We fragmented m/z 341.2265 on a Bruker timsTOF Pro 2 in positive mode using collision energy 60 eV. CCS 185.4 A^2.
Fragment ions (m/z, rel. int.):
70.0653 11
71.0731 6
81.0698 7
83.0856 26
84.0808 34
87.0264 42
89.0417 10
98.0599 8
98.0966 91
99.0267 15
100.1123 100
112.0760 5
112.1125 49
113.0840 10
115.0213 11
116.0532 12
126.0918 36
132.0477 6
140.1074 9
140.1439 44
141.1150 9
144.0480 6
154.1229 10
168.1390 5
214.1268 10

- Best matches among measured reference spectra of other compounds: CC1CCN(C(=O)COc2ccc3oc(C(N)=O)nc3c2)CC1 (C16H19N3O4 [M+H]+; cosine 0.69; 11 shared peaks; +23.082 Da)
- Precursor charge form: [M+H]+
- What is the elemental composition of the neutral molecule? C18H32N2O2S
- Precursor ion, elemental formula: C18H33N2O2S+
- Write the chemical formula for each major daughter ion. 140.1439 C9H18N+; 126.0918 C7H12NO+; 112.1125 C7H14N+; 100.1123 C6H14N+; 98.0966 C6H12N+; 87.0264 C4H7S+; 84.0808 C5H10N+; 83.0856 C6H11+
- Rings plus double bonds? 4
- Report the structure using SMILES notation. CC1CCN(C(=O)CSC(C)(C)C(=O)N2CCC(C)C2C)C1C
